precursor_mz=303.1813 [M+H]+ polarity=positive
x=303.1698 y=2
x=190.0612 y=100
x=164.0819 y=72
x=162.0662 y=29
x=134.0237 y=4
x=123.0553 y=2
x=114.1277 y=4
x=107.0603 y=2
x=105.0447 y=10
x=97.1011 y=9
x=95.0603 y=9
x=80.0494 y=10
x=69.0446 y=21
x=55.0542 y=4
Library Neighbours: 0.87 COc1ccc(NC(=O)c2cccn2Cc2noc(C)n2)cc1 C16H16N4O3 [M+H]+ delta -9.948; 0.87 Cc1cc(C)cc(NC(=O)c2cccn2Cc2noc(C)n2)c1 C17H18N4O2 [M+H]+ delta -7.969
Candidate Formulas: C16H30OS2 (+0.7 ppm), C16H22N4O2 (-0.8 ppm), C8H24ClFN8O (-1.8 ppm), C9H19FN10O (+4.3 ppm); 11 CHNOPSFCl formulas within 5 ppm
Formula: C16H22N4O2
Smiles: Cc1nc(Cn2cccc2C(=O)NC2CCCCCC2)no1
Instrument: Orbitrap ID-X
Collision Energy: NCE 30
